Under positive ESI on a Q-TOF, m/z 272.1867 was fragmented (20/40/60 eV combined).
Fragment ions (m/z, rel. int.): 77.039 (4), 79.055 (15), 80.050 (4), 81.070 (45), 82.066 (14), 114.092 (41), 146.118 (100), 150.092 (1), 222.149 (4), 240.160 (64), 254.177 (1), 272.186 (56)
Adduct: [M+H]+
Formula: C14H25NO4
Fragments: 240.160 C13H22NO3+; 146.118 C7H16NO2+; 81.070 C6H9+
Neutral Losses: CH4O (methanol) to 240.160
Smiles: COCC1CC(OC)CN1C(=O)C1CCC(O)CC1
